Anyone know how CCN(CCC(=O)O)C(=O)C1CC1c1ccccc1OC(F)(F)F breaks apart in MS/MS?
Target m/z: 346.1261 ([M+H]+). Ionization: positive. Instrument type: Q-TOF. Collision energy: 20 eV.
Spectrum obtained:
* peak 229.048 I=100
* peak 118.087 I=34
* peak 328.116 I=27
* peak 346.127 I=20
* peak 286.106 I=13
* peak 143.050 I=7
* peak 209.041 I=3
CCS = 169.7
